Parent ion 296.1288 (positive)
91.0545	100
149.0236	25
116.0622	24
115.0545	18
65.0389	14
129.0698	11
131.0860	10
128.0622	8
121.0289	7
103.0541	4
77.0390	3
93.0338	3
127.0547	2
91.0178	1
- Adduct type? [M+H]+
- what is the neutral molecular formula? C18H17NO3
- What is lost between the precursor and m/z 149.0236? C10H13N
- Any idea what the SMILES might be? O=C(NCC1Cc2ccccc2C1)c1cccc2c1OCO2
- MS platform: Bruker timsTOF Pro 2
- Which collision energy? 60 eV
- CCS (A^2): 163.6
